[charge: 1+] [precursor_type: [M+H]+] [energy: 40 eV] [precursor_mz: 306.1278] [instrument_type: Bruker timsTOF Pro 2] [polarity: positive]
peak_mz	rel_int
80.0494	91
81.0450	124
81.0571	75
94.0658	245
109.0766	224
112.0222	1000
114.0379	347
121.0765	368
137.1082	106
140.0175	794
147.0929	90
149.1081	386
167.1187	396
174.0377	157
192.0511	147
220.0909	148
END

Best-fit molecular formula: C15H19N3O2S
Which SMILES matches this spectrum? CCn1cc(C2OCCC2C(=O)Nc2cscc2C)cn1
